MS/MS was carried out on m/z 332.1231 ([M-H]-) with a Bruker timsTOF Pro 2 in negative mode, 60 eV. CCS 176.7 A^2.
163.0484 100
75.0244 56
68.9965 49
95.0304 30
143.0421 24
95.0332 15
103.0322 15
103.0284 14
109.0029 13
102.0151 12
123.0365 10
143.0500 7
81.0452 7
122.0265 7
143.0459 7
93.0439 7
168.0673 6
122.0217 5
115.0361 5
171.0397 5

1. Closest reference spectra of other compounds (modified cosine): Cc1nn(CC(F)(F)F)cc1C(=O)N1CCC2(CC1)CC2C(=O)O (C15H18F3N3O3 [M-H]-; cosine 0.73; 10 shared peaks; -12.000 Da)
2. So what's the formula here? C14H18F3N3O3
3. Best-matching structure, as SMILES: Cc1nn(CC(F)(F)F)cc1C(=O)NC1CC(CCC(=O)O)C1
